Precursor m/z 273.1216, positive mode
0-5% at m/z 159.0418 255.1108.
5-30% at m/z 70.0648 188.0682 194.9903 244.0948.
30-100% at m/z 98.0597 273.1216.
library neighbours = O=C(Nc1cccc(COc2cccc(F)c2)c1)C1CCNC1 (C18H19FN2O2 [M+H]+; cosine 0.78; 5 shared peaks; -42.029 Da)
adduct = [M+H]+
candidate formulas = C8H13FN8O2 (-0.8 ppm), C10H16F4N2O2 (-1.7 ppm), C13H15F3N2O (+2.5 ppm), C11H20F3O2P (-3.6 ppm), C12H20ClF3O (-4.2 ppm); 14 CHNOPSFCl formulas within 5 ppm
formula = C13H15F3N2O
fragments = 255.1108 C13H14F3N2+; 244.0948 C12H13F3NO+; 188.0682 C9H9F3N+; 159.0418 C8H6F3+; 98.0597 C5H8NO+; 70.0648 C4H8N+
neutral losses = H2O (water) to 255.1108
diagnostic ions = 70.0648 = pyrrolinium (proline/pyrrolidine immonium)
groups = amide; secondary amine; benzene ring; pyrrolidine; trifluoromethyl
smiles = O=C(NCc1cccc(C(F)(F)F)c1)C1CCNC1
instrument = Orbitrap ID-X
collision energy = NCE 20%
